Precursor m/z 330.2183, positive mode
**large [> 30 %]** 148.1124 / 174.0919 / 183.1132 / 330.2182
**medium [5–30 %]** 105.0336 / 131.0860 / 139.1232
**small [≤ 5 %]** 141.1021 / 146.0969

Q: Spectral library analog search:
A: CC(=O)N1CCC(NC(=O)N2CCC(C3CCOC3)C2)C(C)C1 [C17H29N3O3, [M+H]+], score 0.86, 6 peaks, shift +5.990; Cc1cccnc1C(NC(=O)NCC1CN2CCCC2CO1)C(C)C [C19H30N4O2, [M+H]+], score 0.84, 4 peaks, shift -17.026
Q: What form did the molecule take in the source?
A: [M+H]+
Q: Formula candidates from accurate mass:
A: C11H29ClFN7O (+1.2 ppm), C19H27N3O2 (+2.1 ppm), C9H28FN9OS (-3.4 ppm), C16H31ClF3N (+4.0 ppm); 19 CHNOPSFCl formulas within 10 ppm
Q: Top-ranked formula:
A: C19H27N3O2
Q: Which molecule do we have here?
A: N-[(1-acetylpiperidin-4-yl)methyl]-3-phenylpyrrolidine-1-carboxamide
Q: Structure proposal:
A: CC(=O)N1CCC(CNC(=O)N2CCC(c3ccccc3)C2)CC1
Q: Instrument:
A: Bruker timsTOF Pro 2
Q: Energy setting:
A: 20 eV
Q: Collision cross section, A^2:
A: 183.3
